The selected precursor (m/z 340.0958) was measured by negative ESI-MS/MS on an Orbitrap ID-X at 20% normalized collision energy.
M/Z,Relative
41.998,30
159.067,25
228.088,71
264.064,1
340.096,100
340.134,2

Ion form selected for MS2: [M-H]-
Give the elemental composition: C17H16ClN5O
What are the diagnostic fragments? 41.998 = cyanate
Structure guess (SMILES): O=C(NCCNc1cc(-n2cccc2)ncn1)c1ccccc1Cl
